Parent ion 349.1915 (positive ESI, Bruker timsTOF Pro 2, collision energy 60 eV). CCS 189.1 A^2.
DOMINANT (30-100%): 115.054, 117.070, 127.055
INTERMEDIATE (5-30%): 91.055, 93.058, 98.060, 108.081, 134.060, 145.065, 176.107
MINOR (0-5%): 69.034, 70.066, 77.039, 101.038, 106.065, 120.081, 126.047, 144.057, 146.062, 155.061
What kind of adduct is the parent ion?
[M+H]+
Exact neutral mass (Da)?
348.1838
Formula:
C22H24N2O2
Fragment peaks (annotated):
127.055 C10H7+; 117.070 C9H9+; 115.054 C9H7+
For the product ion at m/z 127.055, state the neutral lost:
C12H18N2O2
Which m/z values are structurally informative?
91.055 = benzyl/tropylium; 77.039 = phenyl; 70.066 = pyrrolinium (proline/pyrrolidine immonium)
Notes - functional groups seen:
amide, benzene ring, pyrrolidine
2D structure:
CN(C(=O)C1CCN(C(=O)C2CC2c2ccccc2)C1)c1ccccc1
